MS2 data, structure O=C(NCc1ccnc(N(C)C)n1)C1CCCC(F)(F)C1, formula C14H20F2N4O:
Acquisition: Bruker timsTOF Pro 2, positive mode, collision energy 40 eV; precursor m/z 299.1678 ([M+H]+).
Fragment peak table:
mz:152.106 int:1000
mz:99.061 int:959 "C6H8F+"
mz:153.114 int:563 "C7H13N4+"
mz:136.088 int:348
mz:79.054 int:207 "C6H7+"
mz:137.085 int:179
mz:261.151 int:105 "C14H18FN4+"
mz:124.087 int:94 "C6H10N3+"
Ion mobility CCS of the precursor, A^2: 170.6
